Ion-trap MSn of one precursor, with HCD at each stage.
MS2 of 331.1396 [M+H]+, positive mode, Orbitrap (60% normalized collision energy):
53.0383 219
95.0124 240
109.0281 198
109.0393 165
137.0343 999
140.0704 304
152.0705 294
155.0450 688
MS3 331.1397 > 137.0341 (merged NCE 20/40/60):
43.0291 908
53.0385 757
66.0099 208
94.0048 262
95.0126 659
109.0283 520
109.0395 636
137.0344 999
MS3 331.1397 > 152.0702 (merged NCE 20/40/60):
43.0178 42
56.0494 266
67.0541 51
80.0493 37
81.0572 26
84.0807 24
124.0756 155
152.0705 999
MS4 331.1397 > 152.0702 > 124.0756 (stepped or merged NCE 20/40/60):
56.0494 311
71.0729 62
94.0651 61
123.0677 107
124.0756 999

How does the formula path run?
C16H19N4O4+ -(C10H14N2O2)-> C6H5N2O2+
C16H19N4O4+ -(C8H9N3O2)-> C8H10NO2+ -(CO)-> C7H10NO+
Proposed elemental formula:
C16H18N4O4
Best-matching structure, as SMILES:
Cc1cc(OC2CN(C(=O)c3ccc(=O)n(C)n3)C2)cc(=O)n1C
